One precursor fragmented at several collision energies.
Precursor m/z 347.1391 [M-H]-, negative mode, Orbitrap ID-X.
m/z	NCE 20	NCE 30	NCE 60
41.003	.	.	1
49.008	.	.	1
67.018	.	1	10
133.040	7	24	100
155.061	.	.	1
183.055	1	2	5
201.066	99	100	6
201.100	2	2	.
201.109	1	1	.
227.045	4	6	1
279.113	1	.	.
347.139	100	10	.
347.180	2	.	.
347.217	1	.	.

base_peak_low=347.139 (C21H19N2O3-); base_peak_high=133.040 (C7H5N2O-)
Q: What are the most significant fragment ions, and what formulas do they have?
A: 201.066 C11H9N2O2-, 133.040 C7H5N2O-, 67.018 C4H3O-
Q: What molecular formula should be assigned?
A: C21H20N2O3
Q: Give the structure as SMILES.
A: CCC(C(=O)Nc1ccccc1NC(=O)c1ccco1)c1ccccc1
